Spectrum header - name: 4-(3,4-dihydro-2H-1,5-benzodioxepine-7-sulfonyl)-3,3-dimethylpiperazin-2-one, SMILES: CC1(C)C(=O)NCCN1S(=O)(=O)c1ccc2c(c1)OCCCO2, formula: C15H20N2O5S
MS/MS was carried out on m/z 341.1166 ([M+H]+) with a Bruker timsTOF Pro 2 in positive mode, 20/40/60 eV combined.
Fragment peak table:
107.0132 583
111.0921 199
112.0759 171
149.0601 736
165.0550 114
213.0220 563
313.1223 999
341.1172 223
